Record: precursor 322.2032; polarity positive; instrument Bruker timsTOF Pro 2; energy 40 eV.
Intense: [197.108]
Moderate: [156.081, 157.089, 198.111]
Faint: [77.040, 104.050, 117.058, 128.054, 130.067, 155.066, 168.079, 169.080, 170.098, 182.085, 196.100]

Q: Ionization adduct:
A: [M+H]+
Q: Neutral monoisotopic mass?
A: 321.1953
Q: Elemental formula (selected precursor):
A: C19H24N5+
Q: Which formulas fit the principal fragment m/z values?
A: 197.108 C13H13N2+
Q: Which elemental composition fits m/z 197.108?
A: C13H13N2+
Q: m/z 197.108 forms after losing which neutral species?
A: C6H11N3
Q: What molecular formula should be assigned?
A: C19H23N5
Q: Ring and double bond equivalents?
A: 11
Q: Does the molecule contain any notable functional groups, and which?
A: benzene ring, pyrazole
Q: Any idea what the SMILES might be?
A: CC(C)(C)c1ncn(Cc2nn(-c3ccccc3)c3c2CCC3)n1
